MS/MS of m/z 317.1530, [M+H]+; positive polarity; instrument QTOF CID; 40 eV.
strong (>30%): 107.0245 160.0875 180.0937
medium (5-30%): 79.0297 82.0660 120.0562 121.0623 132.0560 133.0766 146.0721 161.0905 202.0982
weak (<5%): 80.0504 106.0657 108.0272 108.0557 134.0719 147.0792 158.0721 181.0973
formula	C15H17FN6O
smiles	c1(C(=O)N(C)CC2CC(F)CN2c2ccncn2)cncnc1
